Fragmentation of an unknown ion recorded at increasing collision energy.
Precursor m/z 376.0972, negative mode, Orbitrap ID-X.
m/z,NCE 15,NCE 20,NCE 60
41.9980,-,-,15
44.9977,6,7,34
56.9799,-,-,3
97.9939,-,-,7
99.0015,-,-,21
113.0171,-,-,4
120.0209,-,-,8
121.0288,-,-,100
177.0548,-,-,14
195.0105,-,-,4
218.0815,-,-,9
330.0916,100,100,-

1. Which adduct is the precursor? [M+HCOO]-
2. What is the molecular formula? C16H17N3O3S
3. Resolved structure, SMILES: COC(=O)c1ccc(C(=O)NC2CCN(c3nccs3)C2)cc1
